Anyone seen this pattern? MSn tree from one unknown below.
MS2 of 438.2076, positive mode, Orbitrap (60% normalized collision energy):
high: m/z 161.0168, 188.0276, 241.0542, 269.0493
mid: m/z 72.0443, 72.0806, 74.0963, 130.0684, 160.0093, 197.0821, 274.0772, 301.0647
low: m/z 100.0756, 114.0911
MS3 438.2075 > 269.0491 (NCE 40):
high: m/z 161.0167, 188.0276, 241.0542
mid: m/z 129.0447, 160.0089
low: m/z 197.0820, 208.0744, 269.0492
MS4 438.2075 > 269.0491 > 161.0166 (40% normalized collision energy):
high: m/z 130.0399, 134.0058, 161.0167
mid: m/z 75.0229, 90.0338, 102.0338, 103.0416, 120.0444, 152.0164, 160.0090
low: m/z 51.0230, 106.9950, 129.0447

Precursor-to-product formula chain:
C22H28N7OS+ -(C9H19N3)-> C13H9N4OS+
adduct	[M+H]+
formula	C22H27N7OS
smiles	CCN(CC)C(=O)CSc1nc2ccccc2c2nc(CCn3nc(C)cc3C)nn12
